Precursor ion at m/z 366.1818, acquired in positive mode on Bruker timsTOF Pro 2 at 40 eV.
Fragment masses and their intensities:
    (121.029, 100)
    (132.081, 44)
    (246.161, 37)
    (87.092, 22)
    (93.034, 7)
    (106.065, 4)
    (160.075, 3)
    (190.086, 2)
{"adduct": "[M+H]+", "neutral_mass": "365.1739", "precursor_ion": "C21H24N3O3+", "fragments": "246.161 C14H20N3O+; 132.081 C9H10N+; 121.029 C7H5O2+; 93.034 C6H5O+; 87.092 C4H11N2+", "formula": "C21H23N3O3", "rdbe": "12", "groups": "amide, lactam, phenol, tertiary amine, benzene ring, piperazine", "smiles": "C1CN(C(=O)c2ccc(O)cc2)CCN1C1CCc2ccccc2NC1=O"}
